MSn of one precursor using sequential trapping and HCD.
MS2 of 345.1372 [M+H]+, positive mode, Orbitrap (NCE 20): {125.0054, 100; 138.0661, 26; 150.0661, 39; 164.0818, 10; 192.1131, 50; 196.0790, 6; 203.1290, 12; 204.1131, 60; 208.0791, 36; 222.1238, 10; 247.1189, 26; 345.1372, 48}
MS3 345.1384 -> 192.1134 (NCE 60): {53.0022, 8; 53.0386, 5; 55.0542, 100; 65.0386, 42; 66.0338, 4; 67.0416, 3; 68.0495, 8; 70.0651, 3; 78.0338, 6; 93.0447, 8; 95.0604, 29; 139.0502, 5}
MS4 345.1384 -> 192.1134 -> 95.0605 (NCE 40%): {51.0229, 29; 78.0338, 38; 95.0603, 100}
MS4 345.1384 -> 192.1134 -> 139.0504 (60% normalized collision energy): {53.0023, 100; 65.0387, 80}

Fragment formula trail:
C17H21N4O2S+ -(C7H7NOS)-> C10H14N3O+ -(C5H7NO)-> C5H7N2+
So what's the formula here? C17H20N4O2S. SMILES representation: Cc1ccc(C(=O)NC(C)C2CN(C(=O)c3ccc(C)s3)C2)nn1.
